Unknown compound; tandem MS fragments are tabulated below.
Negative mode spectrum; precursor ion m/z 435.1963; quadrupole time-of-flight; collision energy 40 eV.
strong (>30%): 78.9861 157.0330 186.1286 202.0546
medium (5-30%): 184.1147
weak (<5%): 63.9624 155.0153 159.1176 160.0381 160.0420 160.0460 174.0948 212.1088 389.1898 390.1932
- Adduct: [M+HCOO]-
- Neutral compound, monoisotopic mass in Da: 390.1977
- Which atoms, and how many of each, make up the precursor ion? C22H31N2O5S-
- Annotate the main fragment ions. 202.0546 C8H12NO3S-; 186.1286 C13H16N-; 184.1147 C13H14N-; 159.1176 C12H15-; 157.0330 C7H9O2S-; 78.9861 CH3O2S-; 63.9624 O2S-
- Interpret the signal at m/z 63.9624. O2S-
- Single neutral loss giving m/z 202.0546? C14H19NO2
- Formula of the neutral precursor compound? C21H30N2O3S
- Compute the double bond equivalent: 8
- Contained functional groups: sulfone, urea, benzene ring
- Translate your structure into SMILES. Cc1cc(C)cc(C2=CCN(C(=O)NC3CCC(S(C)(=O)=O)CC3)CC2)c1
- Name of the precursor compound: 4-(3,5-dimethylphenyl)-N-(4-methanesulfonylcyclohexyl)-1,2,3,6-tetrahydropyridine-1-carboxamide
